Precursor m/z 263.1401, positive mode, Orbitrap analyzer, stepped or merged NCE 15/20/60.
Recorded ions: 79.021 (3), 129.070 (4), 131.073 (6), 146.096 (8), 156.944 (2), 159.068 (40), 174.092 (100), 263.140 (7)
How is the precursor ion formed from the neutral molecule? [M+H]+
Which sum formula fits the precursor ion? C14H19N2O3+
Top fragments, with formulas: 174.092 C11H12NO+, 159.068 C10H9NO+, 146.096 C10H12N+, 131.073 C9H9N+, 129.070 C10H9+
Which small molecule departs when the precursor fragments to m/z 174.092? C3H7NO2
Based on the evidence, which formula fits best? C14H18N2O3
Give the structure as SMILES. COCC(=O)NCCc1c(C)[nH]c2ccc(O)cc12
Give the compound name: SPR inhibitor 3
